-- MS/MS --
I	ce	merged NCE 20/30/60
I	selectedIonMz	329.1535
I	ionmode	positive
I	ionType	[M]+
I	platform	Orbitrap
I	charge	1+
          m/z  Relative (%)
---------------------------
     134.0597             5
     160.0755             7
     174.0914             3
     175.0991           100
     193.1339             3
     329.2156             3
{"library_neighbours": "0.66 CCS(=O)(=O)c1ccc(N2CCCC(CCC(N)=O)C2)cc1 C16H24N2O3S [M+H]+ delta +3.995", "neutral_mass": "329.1540", "candidate_formulas": "C12H28ClN3O3S (+0.2 ppm), C18H20FN3O2 (+0.3 ppm), C21H19N3O (+3.8 ppm), C10H27N5O3S2 (-4.5 ppm); 21 CHNOPSFCl formulas within 5 ppm", "formula": "C18H20FN3O2", "precursor_ion": "C18H20FN3O2+", "fragments": "193.1339 C11H17N2O+; 175.0991 C11H13NO+; 174.0914 C11H12NO+; 160.0755 C10H10NO+; 134.0597 C8H8NO+", "smiles": "COc1ccccc1N1CCC(NC(=O)Nc2cccc(F)c2)C1"}
